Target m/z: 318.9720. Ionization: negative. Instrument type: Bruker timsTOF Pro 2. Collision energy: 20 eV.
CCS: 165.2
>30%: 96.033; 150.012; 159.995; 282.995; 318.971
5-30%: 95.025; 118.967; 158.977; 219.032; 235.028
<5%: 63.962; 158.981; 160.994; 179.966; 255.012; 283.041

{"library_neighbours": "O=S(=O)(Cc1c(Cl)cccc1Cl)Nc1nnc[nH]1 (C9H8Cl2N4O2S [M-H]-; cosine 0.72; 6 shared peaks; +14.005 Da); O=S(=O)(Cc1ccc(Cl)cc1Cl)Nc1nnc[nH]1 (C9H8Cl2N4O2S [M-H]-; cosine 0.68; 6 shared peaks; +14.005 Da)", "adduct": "[M-H]-", "formula": "C11H10Cl2N2O3S", "precursor_ion": "C11H9Cl2N2O3S-", "fragments": "282.995 C11H8ClN2O3S-; 158.977 C7H5Cl2-; 96.033 C4H4N2O-; 95.025 C4H3N2O-", "groups": "sulfone; benzene ring; aryl chloride", "smiles": "O=S(=O)(Cc1nc(C)no1)Cc1ccc(Cl)cc1Cl"}
